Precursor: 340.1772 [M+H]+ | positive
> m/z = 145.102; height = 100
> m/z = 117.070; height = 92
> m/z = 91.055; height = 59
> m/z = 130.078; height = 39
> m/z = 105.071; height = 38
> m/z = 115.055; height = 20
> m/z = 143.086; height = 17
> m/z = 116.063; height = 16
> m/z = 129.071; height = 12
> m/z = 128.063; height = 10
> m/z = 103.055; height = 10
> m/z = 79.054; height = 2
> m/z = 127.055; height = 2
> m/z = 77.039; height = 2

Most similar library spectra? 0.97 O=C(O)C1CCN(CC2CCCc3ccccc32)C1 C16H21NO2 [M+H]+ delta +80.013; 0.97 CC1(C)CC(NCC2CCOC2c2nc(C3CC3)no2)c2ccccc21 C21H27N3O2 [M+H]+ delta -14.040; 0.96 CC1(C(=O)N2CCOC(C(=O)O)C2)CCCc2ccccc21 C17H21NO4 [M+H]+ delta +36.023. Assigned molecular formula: C18H21N5O2. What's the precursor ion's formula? C18H22N5O2+. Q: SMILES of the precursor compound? CC1(C(=O)N2CC(n3cc(C(N)=O)nn3)C2)CCCc2ccccc21. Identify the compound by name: 1-[1-(1-methyl-1,2,3,4-tetrahydronaphthalene-1-carbonyl)azetidin-3-yl]-1H-1,2,3-triazole-4-carboxamide. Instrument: Bruker timsTOF Pro 2. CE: 60 eV. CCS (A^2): 184.6.
